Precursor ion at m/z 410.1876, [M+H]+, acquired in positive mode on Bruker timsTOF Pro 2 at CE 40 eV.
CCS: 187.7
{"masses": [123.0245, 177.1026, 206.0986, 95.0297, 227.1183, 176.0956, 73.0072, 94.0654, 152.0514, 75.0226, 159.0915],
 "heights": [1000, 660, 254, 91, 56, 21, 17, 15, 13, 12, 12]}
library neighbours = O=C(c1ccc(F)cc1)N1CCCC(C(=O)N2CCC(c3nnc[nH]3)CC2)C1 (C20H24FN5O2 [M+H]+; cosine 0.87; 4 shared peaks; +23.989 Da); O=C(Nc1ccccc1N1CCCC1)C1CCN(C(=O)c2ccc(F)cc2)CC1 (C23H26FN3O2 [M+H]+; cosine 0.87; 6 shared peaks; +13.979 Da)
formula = C23H24FN3O3
precursor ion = C23H25FN3O3+
smiles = O=C(Nc1ccc(N2CCCC2=O)cc1)C1CCN(C(=O)c2ccc(F)cc2)CC1
name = 1-(4-fluorobenzoyl)-N-[4-(2-oxopyrrolidin-1-yl)phenyl]piperidine-4-carboxamide
